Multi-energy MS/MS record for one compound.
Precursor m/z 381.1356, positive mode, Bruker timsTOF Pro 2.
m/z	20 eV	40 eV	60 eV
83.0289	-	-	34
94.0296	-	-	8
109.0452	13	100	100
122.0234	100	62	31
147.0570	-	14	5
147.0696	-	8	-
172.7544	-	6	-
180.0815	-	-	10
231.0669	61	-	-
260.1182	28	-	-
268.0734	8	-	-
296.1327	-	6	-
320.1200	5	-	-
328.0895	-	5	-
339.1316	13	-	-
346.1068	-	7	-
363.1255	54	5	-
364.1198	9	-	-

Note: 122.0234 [C6H4NO2+] is the top peak at low CE, replaced by 109.0452 [C7H6F+] once the energy is high.
adduct	[M+H]+
fragments	363.1255 C20H16FN4O2+; 122.0234 C6H4NO2+; 109.0452 C7H6F+
formula	C20H17FN4O3
smiles	NC(=O)Nc1cccc(NC(=O)c2cccnc2OCc2ccccc2F)c1
